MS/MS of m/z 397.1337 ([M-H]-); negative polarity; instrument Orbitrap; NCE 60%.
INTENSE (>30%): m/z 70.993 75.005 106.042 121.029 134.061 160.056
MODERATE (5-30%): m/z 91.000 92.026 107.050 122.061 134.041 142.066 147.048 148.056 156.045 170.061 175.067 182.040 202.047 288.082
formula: C20H19F5N2O
groups: secondary amine; benzene ring; indole; aryl fluoride
name: Idalopirdine
smiles: Fc1ccc2c(CCNCc3cccc(OCC(F)(F)C(F)F)c3)c[nH]c2c1
